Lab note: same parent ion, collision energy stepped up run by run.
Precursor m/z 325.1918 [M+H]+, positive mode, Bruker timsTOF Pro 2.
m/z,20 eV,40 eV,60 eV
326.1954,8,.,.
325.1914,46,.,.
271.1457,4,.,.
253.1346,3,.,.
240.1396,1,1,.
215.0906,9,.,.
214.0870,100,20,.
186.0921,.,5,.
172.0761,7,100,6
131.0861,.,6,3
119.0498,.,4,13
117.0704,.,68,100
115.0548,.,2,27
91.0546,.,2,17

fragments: 214.0870 C13H12NO2+, 172.0761 C11H10NO+, 119.0498 C8H7O+, 91.0546 C7H7+
formula: C20H24N2O2
smiles: Cc1ccc(-c2cnc(CCC(=O)N(CC3CC3)C3CC3)o2)cc1
